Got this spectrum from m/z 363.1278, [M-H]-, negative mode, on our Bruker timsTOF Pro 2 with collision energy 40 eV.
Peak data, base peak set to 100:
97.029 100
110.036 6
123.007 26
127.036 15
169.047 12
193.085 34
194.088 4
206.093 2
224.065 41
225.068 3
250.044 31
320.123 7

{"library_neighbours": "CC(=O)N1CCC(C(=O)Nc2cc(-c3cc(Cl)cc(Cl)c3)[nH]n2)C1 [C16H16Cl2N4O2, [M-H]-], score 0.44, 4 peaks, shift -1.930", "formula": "C17H18F2N4O3", "smiles": "CCC1(c2nc(CC(=O)NCc3ccc(F)c(F)c3)no2)CCNC1=O"}
